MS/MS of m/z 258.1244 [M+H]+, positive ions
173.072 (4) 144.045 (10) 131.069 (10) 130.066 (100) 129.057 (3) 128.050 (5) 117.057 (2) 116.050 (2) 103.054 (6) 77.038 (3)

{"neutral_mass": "257.1164", "candidate_formulas": "C14H15N3O2 (+2.7 ppm), C12H20NO3P (-3.7 ppm), C11H19ClF3N (+5.1 ppm), C10H21ClFNO3 (-8.9 ppm); 16 CHNOPSFCl formulas within 10 ppm", "formula": "C14H15N3O2", "smiles": "NC(=O)c1cn(CC(=O)NC2CC2)c2ccccc12", "instrument": "Bruker timsTOF Pro 2", "collision_energy": "40 eV", "ccs": "162.1"}
